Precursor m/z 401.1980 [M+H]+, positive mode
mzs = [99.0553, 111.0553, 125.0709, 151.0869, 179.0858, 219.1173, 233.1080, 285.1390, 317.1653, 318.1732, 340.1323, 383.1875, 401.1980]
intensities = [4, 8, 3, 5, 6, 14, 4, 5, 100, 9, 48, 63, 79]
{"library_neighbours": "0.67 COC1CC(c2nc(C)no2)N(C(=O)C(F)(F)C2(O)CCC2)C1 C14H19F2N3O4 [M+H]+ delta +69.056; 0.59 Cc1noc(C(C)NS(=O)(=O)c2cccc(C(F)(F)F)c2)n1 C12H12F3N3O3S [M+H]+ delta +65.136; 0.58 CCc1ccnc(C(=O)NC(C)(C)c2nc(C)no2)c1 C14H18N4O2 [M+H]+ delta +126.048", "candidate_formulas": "C13H26F6N4O3 (-0.5 ppm), C15H26FN8O2P (+1.7 ppm), C24H24N4O2 (+2.0 ppm), C19H30FN2O4P (-5.0 ppm); 48 CHNOPSFCl formulas within 5 ppm", "formula": "C24H24N4O2", "precursor_ion": "C24H25N4O2+", "name": "SHIN1", "smiles": "c1(C2(C(C)C)C(C#N)=C(N)Oc3n[nH]c(C)c32)cc(CO)cc(-c2ccccc2)c1", "instrument": "Orbitrap ID-X", "collision_energy": "NCE 20%"}
